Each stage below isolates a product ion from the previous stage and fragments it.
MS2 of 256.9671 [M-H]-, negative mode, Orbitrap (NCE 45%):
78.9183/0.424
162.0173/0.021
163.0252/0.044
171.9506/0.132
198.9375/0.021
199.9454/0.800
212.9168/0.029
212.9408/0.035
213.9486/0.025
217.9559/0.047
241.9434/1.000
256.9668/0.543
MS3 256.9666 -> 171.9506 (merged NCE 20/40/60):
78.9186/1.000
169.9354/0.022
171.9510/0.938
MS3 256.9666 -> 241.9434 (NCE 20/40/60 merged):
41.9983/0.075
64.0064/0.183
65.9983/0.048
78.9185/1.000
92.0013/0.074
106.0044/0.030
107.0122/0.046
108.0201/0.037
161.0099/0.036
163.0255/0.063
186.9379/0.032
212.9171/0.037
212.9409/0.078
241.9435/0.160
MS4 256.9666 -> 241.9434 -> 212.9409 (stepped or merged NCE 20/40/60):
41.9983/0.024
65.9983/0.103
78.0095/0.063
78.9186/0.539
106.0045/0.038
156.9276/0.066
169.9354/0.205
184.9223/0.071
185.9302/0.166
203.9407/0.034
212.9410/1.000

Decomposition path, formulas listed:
C7H6BrN4O2- -(CH3)-> C6H3BrN4O2- -(CHO)-> C5H2BrN4O-
Molecular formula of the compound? C7H7BrN4O2. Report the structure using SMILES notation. Cn1c(=O)c2[nH]c(Br)nc2n(C)c1=O. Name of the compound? 8-Bromotheophylline.
